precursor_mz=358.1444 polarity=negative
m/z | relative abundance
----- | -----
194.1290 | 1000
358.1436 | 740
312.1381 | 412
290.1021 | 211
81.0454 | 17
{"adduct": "[M+HCOO]-", "candidate_formulas": "C14H23N3O3S (+0.6 ppm), C14H20F5NO (-1.0 ppm), C10H22F2N5O2P (-5.5 ppm), C12H22F3N3OS (+8.4 ppm); 33 CHNOPSFCl formulas within 10 ppm", "formula": "C14H23N3O3S", "neutral_losses": "CH2O2 (formic acid from the adduct) to 312.1381", "smiles": "S1(=O)(=O)CCC(n2ncc(C(=O)NCC(C)(C)C)c2C)C1", "instrument": "Bruker timsTOF Pro 2", "collision_energy": "20 eV", "ccs": "187.9"}
